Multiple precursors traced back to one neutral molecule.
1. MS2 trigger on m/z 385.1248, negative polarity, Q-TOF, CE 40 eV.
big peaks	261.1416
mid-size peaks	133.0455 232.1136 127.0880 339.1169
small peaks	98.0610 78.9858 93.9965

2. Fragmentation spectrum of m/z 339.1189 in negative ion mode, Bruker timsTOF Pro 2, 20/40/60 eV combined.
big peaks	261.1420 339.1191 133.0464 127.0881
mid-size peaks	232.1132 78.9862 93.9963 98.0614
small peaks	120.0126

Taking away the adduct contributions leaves 340.1266 from 385.1248 as [M+HCOO]-, 340.1262 from 339.1189 as [M-H]-.
1. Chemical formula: C16H21FN2O3S
2. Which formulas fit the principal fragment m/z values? from the [M-H]- precursor, 261.1420 C15H18FN2O-, 232.1132 C14H15FNO-, 133.0464 C9H6F-, 127.0881 C6H11N2O-, 78.9862 CH3O2S-
3. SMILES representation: CS(=O)(=O)N1CCCC(C(=O)NC2CCc3cc(F)ccc32)C1
